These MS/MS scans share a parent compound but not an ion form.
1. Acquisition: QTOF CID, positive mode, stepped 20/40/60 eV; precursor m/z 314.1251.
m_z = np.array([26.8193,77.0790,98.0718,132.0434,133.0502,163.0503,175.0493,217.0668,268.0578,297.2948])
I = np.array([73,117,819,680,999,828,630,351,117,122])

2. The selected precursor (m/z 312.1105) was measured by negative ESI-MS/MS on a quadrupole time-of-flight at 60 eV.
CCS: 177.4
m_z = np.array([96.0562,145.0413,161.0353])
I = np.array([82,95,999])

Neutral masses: 313.1178 from 314.1251 as [M+H]+, 313.1178 from 312.1105 as [M-H]-.
Elemental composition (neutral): C15H15N5O3
Can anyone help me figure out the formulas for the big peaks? from the [M-H]- precursor, 161.0353 C8H5N2O2-; 145.0413 C8H5N2O-; 96.0562 C4H6N3-
Please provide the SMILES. Cc1cc(NC(=O)CCn2c(=O)[nH]c(=O)c3ccccc32)[nH]n1
